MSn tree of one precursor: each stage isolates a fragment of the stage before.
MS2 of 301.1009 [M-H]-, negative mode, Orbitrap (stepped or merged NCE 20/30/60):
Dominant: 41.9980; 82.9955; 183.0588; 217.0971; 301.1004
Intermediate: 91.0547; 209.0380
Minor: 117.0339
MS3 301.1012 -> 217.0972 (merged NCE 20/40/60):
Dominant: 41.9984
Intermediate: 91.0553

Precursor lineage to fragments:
C16H17N2O2S- -(C4H4S)-> C12H13N2O2-
Elemental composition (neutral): C16H18N2O2S. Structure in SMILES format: c1cccc(CC(=O)NCCCNC(=O)c2cccs2)c1.
